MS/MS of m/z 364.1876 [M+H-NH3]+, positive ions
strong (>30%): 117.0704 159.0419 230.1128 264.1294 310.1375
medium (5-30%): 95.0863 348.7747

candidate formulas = C18H34ClFN2OS (+1.1 ppm), C19H24N8O (-1.1 ppm), C21H27F3N2O (-1.8 ppm), C16H30F2N4O2S (+2.9 ppm), C19H29FN4OS (+5.9 ppm); 52 CHNOPSFCl formulas within 10 ppm
formula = C21H27F3N2O
fragments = 159.0419 C8H6F3+; 117.0704 C9H9+; 95.0863 C7H11+
groups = amide; primary amine; benzene ring; piperidine; trifluoromethyl
smiles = NC1CCC2(CC1)CC2C(=O)N1CCC(c2ccc(C(F)(F)F)cc2)CC1
instrument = Bruker timsTOF Pro 2
collision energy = 40 eV
ccs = 212.4
